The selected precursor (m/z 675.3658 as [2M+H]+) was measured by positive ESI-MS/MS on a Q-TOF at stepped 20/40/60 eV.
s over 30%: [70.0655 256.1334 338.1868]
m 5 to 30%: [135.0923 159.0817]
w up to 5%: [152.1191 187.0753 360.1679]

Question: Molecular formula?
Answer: C20H23N3O2
Question: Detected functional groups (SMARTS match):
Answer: amide, benzene ring, pyrrolidine, furan, pyrazole
Question: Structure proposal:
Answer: c1cc2c(CC(=O)N3CCCC3c3cnn(C)c3)coc2c(C)c1C
